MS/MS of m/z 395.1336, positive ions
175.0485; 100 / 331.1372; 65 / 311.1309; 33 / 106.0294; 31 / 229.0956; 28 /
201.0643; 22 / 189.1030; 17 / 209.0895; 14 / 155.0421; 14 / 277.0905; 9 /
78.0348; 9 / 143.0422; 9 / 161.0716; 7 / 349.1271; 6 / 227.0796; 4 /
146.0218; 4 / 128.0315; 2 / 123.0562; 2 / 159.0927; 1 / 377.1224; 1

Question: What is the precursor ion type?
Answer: [M+H]+
Question: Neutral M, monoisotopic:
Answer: 394.1253
Question: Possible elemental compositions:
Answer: C18H17F3N4O3 (+2.7 ppm), C9H22F3N8O2PS (-3.3 ppm), C15H24ClFN4O3S (+5.5 ppm); 164 CHNOPSFCl formulas within 10 ppm
Question: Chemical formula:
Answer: C18H17F3N4O3
Question: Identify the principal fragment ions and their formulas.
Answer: 349.1271 C17H16F3N4O+; 229.0956 C11H12F3N2+; 227.0796 C11H10F3N2+; 201.0643 C9H8F3N2+; 175.0485 C7H6F3N2+
Question: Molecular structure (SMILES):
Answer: c1(C(=O)NC2CCN(c3ccc(C(F)(F)F)cn3)CC2)ccc(C(=O)O)nc1
Question: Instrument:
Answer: Bruker timsTOF Pro 2
Question: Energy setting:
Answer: 40 eV
Question: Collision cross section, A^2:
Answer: 196.6
